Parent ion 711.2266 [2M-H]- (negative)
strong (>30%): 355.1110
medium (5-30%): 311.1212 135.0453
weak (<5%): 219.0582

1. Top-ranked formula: C19H17FN2O4
2. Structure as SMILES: O=C(Cc1cccc(C(=O)O)c1)NC1CCN(c2ccccc2F)C1=O
3. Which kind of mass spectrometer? Bruker timsTOF Pro 2
4. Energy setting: stepped 20/40/60 eV
5. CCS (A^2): 251.4
